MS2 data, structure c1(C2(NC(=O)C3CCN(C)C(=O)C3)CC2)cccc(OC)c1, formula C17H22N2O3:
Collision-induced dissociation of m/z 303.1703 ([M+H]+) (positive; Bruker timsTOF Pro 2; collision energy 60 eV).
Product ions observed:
strong (>30%): 91.055 115.055 131.050
medium (5-30%): 77.039 78.047 84.081 94.042 94.066 103.055 104.063 107.050 112.076 117.070 120.082 121.089 164.108
Collision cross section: 169.9
